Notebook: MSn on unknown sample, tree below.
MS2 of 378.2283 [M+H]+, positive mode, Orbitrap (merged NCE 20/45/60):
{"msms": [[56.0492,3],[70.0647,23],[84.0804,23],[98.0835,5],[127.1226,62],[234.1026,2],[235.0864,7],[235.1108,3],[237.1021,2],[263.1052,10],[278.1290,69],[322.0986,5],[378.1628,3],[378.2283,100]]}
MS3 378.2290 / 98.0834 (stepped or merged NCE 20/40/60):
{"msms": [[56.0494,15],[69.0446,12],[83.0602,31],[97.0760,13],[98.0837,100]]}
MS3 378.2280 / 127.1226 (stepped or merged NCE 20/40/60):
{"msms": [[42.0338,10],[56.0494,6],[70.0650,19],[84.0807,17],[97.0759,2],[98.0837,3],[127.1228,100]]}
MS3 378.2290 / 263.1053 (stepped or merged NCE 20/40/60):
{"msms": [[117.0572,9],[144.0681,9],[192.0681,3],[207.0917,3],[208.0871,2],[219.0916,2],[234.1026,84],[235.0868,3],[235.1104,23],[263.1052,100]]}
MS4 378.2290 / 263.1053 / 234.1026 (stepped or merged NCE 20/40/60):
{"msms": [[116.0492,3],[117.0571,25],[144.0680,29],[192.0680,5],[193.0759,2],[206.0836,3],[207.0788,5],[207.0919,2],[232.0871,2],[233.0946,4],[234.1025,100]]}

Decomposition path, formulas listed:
C22H28N5O+, minus C17H18N3O gives C5H10N2+
C22H28N5O+, minus C15H13N3O gives C7H15N2+
C22H28N5O+, minus C6H15N2 gives C16H13N3O+, minus CHO gives C15H12N3+
1. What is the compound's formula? C22H27N5O
2. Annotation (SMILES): COc1ccc(-c2nc(NCCN3CCN(C)CC3)c3ccccc3n2)cc1
